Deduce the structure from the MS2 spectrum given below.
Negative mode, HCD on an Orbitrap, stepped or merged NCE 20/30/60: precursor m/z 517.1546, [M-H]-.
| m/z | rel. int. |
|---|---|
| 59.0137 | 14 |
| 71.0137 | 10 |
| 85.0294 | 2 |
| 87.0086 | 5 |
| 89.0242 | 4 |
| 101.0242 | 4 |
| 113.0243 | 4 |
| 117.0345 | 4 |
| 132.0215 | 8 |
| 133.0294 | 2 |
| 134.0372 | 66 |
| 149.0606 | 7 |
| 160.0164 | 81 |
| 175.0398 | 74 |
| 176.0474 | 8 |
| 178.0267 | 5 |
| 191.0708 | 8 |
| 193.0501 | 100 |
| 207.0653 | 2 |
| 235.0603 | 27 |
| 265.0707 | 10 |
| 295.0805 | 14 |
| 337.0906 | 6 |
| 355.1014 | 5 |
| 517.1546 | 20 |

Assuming [M-H]-, what neutral mass results? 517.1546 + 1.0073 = 518.1619 Da.
Q: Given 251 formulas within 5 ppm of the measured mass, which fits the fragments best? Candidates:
C25H28FN2O7P +0.1 ppm, 100%
C19H30N6O7S2 +0.3 ppm, 100%
C23H31FO10S -0.6 ppm, 100%
C19H22N10O8 -0.6 ppm, 100%
C22H30O14 -3.2 ppm, 100%
Parsimony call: C22H30O14 (-3.2 ppm, RDBE 8) beats C19H22N10O8, which covers the fragments equally but needs more heteroatom kinds.
Interpretation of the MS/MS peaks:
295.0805 C14H15O7-, loss of C8H14O7
265.0707 C13H13O6-, loss of C9H16O8
235.0603 C12H11O5-, loss of C10H18O9
193.0501 C10H9O4-, loss of C12H20O10
175.0398 C10H7O3-, loss of C12H22O11
160.0164 C9H4O3-, loss of C13H25O11
134.0372 C8H6O2-, loss of C14H23O12
71.0137 C3H3O2-, loss of C19H26O12
59.0137 C2H3O2-, loss of C20H26O12; acetate or sugar cross-ring ion
NPClassifier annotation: Shikimates and Phenylpropanoids > Phenylpropanoids (C6-C3) > Cinnamic acids and derivatives
So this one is Arillatose B, C22H30O14, with SMILES COc1cc(C=CC(=O)OCC2OC(OC3(CO)OC(CO)C(O)C3O)C(O)C(O)C2O)ccc1O.
Remember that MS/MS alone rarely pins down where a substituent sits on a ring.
